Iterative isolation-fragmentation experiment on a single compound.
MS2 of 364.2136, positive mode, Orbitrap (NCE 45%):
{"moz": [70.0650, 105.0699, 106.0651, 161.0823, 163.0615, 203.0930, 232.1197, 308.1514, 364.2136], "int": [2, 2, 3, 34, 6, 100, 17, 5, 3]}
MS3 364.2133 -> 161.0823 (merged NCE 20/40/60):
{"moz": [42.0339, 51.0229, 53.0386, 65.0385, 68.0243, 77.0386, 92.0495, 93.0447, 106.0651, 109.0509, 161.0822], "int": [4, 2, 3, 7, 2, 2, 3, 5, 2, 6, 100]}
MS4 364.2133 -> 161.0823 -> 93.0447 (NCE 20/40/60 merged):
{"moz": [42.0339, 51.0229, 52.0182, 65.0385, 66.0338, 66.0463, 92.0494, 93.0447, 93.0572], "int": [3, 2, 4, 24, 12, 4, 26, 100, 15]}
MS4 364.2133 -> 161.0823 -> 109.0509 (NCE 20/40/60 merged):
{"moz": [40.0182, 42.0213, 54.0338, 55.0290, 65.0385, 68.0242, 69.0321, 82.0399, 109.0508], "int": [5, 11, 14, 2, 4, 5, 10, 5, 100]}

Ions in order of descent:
C21H26N5O+ -(C13H17NO)-> C8H9N4+ -(C4H4)-> C4H5N4+
Adduct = [M+H]+
Formula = C21H25N5O
Smiles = Cc1nc2ncnn2c(C)c1CCC(=O)N1CC(C)(C)C1c1ccccc1
